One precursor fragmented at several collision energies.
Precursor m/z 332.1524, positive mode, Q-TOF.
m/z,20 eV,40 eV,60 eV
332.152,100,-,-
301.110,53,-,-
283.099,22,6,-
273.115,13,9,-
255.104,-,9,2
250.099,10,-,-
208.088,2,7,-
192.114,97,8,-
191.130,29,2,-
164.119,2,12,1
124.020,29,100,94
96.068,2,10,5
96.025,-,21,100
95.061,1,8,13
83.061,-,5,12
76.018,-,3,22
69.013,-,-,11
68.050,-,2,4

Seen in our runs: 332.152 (C16H19FN5O2+) tops the low-energy scan, 96.025 (C5H3FN+) tops the high-energy scan.
adduct	[M+H]+
fragments	301.110 C15H14FN4O2+, 283.099 C15H12FN4O+, 273.115 C14H14FN4O+, 191.130 C10H15N4+, 124.020 C6H3FNO+, 96.025 C5H3FN+, 95.061 C5H7N2+, 83.061 C4H7N2+
formula	C16H18FN5O2
smiles	CN1C(=O)CCC(NC(=O)c2ccncc2F)C1c1ccnn1C
name	3-fluoro-N-[(2R,3R)-1-methyl-2-(1-methyl-1H-pyrazol-5-yl)-6-oxopiperidin-3-yl]pyridine-4-carboxamide
